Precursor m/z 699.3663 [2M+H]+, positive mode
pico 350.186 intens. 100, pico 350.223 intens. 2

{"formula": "C21H23N3O2", "instrument": "Bruker timsTOF Pro 2", "collision_energy": "20 eV", "ccs": "272.4"}
